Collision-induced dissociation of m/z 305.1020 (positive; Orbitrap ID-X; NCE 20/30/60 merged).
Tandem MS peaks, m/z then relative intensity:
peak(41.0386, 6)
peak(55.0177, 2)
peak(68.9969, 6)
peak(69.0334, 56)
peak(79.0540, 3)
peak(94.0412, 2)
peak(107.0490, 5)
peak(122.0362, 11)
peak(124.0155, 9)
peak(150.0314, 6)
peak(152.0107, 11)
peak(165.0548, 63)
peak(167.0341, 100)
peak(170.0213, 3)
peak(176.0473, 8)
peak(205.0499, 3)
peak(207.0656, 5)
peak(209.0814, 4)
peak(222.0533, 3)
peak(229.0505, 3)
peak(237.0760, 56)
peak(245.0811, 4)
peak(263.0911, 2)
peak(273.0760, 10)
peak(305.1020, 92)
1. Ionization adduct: [M+H]+
2. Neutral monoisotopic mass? 304.0947
3. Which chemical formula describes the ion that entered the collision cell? C16H17O6+
4. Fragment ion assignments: 237.0760 C12H13O5+, 167.0341 C8H7O4+, 165.0548 C9H9O3+, 152.0107 C7H4O4+, 69.0334 C4H5O+
5. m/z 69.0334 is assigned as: C4H5O+
6. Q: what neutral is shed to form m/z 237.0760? C4H4O
7. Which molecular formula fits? C16H16O6
8. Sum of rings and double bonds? 9
9. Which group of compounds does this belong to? Organoheterocyclic compounds / Benzofurans
10. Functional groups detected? ketone, phenol, methoxy, benzene ring
11. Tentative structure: COC1=CC(=O)CC(C)C12Oc1cc(OC)cc(O)c1C2=O
